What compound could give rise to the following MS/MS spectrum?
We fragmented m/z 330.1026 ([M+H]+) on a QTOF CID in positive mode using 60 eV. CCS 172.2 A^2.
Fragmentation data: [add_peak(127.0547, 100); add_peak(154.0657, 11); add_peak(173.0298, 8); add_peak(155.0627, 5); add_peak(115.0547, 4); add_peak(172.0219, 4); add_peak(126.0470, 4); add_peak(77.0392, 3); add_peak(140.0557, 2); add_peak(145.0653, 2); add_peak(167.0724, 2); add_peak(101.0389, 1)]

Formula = C15H15N5O2S
Smiles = CCCn1nnnc1CN1c2cccc3cccc(c23)S1(=O)=O
